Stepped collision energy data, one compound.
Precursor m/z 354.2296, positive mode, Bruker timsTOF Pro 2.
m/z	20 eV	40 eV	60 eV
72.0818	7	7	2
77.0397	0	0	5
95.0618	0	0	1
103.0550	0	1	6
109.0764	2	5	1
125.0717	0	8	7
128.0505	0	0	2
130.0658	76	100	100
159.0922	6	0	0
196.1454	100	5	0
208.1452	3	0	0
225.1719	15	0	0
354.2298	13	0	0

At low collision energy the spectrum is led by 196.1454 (C10H18N3O+); at high energy, 130.0658 (C9H8N+) takes over.
1. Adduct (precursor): [M+H]+
2. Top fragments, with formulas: 225.1719 C11H21N4O+, 196.1454 C10H18N3O+, 130.0658 C9H8N+
3. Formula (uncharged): C20H27N5O
4. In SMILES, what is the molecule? CCN1CCOC(CNCc2cccc3[nH]ccc23)C1c1cnn(C)c1
